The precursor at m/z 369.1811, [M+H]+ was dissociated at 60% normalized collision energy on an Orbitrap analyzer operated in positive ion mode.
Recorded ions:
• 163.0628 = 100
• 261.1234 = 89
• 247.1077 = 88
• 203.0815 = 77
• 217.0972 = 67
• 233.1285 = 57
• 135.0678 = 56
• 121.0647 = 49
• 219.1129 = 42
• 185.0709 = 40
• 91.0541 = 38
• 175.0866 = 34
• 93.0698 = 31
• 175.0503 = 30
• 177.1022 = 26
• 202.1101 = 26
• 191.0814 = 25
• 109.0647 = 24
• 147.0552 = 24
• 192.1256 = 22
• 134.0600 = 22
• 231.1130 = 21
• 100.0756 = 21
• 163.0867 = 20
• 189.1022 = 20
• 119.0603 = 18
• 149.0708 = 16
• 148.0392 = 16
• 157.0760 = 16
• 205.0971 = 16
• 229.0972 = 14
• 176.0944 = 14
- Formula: C21H24N2O4
- Which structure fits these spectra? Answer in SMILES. COc1cc(NC(=O)COc2cccc(C)c2)ccc1N1CCCCC1=O
